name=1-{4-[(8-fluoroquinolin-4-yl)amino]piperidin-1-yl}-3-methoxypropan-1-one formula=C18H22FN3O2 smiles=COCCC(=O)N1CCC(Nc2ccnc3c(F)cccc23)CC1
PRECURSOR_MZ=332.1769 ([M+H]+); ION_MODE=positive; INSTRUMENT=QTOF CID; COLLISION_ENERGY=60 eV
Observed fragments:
(84.081;23) <C5H10N+>; (89.039;4); (116.050;28); (142.053;2); (143.061;16) <C9H7N2+>; (146.040;3) <C9H5FN+>; (148.056;2) <C9H7FN+>; (155.061;4); (163.067;100) <C9H8FN2+>; (175.067;4) <C10H8FN2+>
